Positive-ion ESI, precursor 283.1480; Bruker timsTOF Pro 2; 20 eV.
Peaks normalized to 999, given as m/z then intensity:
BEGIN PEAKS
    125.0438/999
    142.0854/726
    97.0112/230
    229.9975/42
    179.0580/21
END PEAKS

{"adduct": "[M+H]+", "fragments": "125.0438 C7H9S+, 97.0112 C5H5S+", "formula": "C14H22N2O2S", "rdbe": "5", "smiles": "CCc1ccsc1CNC(=O)CNC(=O)C(C)(C)C"}
